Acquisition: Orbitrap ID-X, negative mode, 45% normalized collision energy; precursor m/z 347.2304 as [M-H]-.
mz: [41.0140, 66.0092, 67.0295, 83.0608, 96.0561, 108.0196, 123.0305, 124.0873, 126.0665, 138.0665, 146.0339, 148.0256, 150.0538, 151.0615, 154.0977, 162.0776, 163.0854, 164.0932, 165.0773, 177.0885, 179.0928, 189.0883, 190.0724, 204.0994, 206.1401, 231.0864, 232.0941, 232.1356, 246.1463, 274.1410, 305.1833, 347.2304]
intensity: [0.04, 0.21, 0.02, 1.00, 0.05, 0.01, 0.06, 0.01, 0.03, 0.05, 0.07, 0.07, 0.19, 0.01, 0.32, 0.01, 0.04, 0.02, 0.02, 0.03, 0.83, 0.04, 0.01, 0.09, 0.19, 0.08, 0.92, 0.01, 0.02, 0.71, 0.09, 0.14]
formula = C16H28N8O
fragments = 274.1410 C12H16N7O-; 232.0941 C9H10N7O-; 206.1401 C10H16N5-; 204.0994 C8H10N7-; 154.0977 C7H12N3O-
groups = amide; nitrile
smiles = CCN(CC)C(=O)CN(C#N)c1nc(NC(C)C)nc(NC(C)C)n1
